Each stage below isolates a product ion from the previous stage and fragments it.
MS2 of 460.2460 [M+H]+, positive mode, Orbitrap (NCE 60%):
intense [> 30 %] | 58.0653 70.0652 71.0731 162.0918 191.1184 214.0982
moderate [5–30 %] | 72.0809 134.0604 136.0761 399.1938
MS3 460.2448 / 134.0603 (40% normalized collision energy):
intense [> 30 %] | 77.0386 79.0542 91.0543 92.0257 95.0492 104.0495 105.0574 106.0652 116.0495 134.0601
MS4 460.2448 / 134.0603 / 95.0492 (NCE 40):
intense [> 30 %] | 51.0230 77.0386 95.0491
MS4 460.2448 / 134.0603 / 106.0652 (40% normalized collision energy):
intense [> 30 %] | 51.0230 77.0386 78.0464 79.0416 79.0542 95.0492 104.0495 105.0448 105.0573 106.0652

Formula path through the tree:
C25H30N7O2+, minus C17H22N6O gives C8H8NO+, minus C2HN gives C6H7O+
C25H30N7O2+, minus C17H22N6O gives C8H8NO+, minus CO gives C7H8N+
Question: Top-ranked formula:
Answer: C25H29N7O2
Question: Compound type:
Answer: Diazinanes / Piperazines
Question: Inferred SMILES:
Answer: COc1cc(N2CCN(C)CC2)ccc1Nc1ncc2c(n1)N(C)c1ccccc1C(=O)N2C
Question: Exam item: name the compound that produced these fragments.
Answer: ERK5-IN-1
